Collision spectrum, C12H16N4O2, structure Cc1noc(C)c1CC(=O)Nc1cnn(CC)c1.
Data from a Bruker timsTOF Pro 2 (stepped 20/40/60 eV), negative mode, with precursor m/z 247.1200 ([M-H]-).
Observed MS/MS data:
strong (>30%): 110.0615 [C6H8NO-] 247.1202 [C12H15N4O2-]
medium (5-30%): 69.0347 92.0511 [C6H6N-] 108.0200 [C4H2N3O-] 136.0520 [C6H6N3O-] 206.0931
Ion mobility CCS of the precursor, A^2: 162.5
